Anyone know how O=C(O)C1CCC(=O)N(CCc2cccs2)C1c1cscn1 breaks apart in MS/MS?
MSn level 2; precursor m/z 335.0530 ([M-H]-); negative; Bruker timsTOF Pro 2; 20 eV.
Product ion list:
strong (>30%): 291.064 335.054
medium (5-30%): 181.044 138.038
weak (<5%): 147.056
